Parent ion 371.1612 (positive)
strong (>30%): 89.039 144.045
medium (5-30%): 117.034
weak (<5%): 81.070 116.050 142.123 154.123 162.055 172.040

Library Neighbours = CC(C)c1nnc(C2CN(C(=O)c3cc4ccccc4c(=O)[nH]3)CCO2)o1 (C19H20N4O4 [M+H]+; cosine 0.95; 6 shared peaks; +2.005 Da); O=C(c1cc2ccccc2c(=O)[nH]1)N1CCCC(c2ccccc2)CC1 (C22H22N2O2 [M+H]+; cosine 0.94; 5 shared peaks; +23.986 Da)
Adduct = [M+H]+
Candidate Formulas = C19H27ClO5 (-2.1 ppm), C20H22N2O5 (+2.8 ppm), C13H27N2O8P (+9.2 ppm); 84 CHNOPSFCl formulas within 10 ppm
Formula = C20H22N2O5
Fragments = 144.045 C9H6NO+
Smiles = O=C(OCC(=O)N1CCOC2CCCCC21)c1cc2ccccc2c(=O)[nH]1
Instrument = Bruker timsTOF Pro 2
Collision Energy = 60 eV
Ccs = 188.6
